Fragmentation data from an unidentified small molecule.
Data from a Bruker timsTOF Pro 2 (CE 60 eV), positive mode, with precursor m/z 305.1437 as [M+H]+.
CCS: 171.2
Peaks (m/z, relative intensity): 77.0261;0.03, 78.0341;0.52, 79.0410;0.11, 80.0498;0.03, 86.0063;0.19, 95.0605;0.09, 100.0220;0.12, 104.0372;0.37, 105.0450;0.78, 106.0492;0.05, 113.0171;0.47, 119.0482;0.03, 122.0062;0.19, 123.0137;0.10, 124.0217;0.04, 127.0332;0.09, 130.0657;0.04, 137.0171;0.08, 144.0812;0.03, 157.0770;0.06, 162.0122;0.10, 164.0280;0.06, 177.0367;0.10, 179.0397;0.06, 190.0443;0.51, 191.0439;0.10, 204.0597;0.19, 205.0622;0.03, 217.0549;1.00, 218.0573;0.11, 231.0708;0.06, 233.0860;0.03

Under [M+H]+, neutral M equals 305.1437 - 1.0073 = 304.1364 Da.
Candidates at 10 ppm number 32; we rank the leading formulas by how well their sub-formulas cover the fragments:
C15H20N4OS +2.1 ppm, 88%
C8H17FN10S +7.2 ppm, 77%
C12H18F2N4O3 +5.7 ppm, 67%
C12H21FN4O2S -1.6 ppm, 53%
C15H20N4OS accounts for the largest share of fragment intensity and is selected (+2.1 ppm, RDBE 8).
Here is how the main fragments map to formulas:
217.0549 C10H9N4S+, loss of C5H12O
190.0443 C9H8N3S+, loss of C6H13NO
162.0122 C7H4N3S+, loss of C8H17NO
137.0171 C6H5N2S+, loss of C9H16N2O
78.0341 C5H4N+, loss of C10H17N3OS
Match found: C15H20N4OS / CC1(C)CN(c2nnc(-c3ccccn3)s2)CC(C)(C)O1
